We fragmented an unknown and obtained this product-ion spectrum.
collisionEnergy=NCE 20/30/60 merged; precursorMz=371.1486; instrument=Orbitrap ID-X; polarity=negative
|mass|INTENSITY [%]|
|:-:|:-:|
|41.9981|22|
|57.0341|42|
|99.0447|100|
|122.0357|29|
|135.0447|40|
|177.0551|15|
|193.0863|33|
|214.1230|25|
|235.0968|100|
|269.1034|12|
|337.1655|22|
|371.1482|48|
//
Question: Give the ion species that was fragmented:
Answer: [M-H]-
Question: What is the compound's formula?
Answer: C21H24O6
Question: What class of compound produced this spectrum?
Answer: Linear diarylheptanoids
Question: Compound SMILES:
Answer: COc1cc(CCC(=O)CC(=O)CCc2ccc(O)c(OC)c2)ccc1O
Question: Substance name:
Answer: Tetrahydrocurcumin
